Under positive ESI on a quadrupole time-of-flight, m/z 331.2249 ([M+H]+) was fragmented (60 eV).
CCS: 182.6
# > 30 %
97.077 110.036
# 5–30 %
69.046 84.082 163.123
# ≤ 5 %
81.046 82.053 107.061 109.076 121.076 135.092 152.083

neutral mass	330.2168
formula	C17H26N6O
rdbe	8
groups	amide; aniline nitrogen; piperidine; imidazole; pyrazole
smiles	CCn1ccnc1C1CCCCN1C(=O)c1cnn(C(C)C)c1N
